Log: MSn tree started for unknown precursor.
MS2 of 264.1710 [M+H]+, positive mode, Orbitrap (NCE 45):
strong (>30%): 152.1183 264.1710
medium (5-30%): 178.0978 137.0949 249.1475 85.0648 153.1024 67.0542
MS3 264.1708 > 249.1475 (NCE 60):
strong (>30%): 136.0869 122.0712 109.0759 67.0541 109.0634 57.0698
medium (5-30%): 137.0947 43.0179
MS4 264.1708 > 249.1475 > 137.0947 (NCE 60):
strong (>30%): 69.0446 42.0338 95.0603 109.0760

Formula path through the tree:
C14H22N3O2+ -(CH3)-> C13H19N3O2+ -(C6H8O2)-> C7H11N3+
1. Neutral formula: C14H21N3O2
2. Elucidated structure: CC(C)(C)c1ncc(NC(=O)C2CCOCC2)cn1
